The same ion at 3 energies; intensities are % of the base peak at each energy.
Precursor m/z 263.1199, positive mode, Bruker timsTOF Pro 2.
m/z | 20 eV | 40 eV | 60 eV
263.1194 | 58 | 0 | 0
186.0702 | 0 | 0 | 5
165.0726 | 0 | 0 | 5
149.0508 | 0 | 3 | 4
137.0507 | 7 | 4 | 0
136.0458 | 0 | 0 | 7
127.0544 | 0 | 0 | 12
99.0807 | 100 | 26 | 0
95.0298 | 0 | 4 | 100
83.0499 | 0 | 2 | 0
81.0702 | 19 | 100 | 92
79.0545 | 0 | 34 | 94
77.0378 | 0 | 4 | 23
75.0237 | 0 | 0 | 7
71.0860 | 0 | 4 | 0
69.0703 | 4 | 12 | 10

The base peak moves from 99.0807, C6H11O+, at the lowest energy to 95.0298, C6H4F+, at the highest.
Q: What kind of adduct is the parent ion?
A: [M+H]+
Q: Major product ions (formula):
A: 99.0807 C6H11O+, 95.0298 C6H4F+, 81.0702 C6H9+, 79.0545 C6H7+, 77.0378 C6H5+, 69.0703 C5H9+
Q: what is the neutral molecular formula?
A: C14H15FN2O2
Q: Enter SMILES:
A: CC1(c2nc(-c3cccc(F)c3)no2)CCOCC1
Q: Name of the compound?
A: 3-(3-fluorophenyl)-5-(4-methyloxan-4-yl)-1,2,4-oxadiazole
